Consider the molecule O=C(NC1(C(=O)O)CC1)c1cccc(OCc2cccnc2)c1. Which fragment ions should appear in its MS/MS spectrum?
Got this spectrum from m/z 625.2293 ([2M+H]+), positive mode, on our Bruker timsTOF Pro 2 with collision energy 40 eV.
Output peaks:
212.072 100 C13H10NO2+
313.117 75 C17H17N2O4+
230.083 18
214.078 15
Ion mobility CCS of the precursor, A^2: 290.8
